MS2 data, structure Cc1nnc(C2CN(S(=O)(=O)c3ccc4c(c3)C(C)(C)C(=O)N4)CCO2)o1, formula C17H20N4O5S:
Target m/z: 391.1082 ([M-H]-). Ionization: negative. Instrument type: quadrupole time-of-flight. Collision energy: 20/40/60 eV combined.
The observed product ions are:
m/z 144.045, 8 C9H6NO- / 159.069, 85 / 160.040, 5 / 175.064, 21 / 223.031, 5 / 334.087, 3 C15H16N3O4S- / 391.108, 100 C17H19N4O5S-
CCS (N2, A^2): 190.2
